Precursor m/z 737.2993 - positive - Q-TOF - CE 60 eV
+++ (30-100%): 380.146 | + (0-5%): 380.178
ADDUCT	[2M+Na]+
FORMULA	C18H22F3NO3
RDBE	7
